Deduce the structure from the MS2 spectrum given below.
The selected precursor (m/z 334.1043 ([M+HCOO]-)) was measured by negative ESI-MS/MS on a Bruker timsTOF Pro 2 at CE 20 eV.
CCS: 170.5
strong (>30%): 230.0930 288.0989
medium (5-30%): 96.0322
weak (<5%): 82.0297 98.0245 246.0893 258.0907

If [M+HCOO]- is correct, the neutral compound is 334.1043 - 44.9982 = 289.1061 Da.
Taking C14H15N3O4 from the 31 candidates at 10 ppm (-0.5 ppm error, RDBE 9).
Interpretation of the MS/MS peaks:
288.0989 C14H14N3O4-, loss of formic acid from the adduct (CH2O2)
258.0907 C13H12N3O3-, loss of C2H4O3
246.0893 C12H12N3O3-, loss of C3H4O3
230.0930 C12H12N3O2-, loss of C3H4O4
82.0297 C4H4NO-, loss of C11H12N2O5
Parts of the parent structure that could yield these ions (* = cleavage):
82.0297 *c1cc(C)on1
Structure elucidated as O=C(N)c1cccc(CNC(=O)COc2cc(C)on2)c1; its formula is C14H15N3O4.
